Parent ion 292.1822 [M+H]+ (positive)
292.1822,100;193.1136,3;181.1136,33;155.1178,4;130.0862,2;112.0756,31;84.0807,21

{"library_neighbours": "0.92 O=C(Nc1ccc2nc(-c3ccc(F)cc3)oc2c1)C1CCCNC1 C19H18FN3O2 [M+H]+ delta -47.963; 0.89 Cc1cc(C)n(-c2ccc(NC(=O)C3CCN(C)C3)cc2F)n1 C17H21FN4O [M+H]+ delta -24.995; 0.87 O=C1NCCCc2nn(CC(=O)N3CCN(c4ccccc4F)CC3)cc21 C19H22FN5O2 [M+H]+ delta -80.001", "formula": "C16H22FN3O", "smiles": "C1NCCC1(C)C(=O)N1CCN(c2ccccc2F)CC1", "instrument": "Orbitrap ID-X", "collision_energy": "NCE 20"}
